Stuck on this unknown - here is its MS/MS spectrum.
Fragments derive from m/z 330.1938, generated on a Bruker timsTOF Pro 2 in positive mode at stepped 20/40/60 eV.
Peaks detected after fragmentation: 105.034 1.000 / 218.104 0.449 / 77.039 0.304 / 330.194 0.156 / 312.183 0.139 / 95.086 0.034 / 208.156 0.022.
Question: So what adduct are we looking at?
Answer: [M+H]+
Question: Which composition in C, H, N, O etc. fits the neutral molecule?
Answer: C17H23N5O2
Question: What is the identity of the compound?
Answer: N-({2-[(1-hydroxycyclohexyl)methyl]-2H-1,2,3,4-tetrazol-5-yl}methyl)-N-methylbenzamide
Question: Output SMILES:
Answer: CN(Cc1nnn(CC2(O)CCCCC2)n1)C(=O)c1ccccc1
